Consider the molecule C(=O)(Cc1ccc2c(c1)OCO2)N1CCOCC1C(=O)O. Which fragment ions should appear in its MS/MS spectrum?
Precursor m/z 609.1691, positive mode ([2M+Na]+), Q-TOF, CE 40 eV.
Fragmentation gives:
203.0326 21
316.0800 100 C14H15NNaO6+
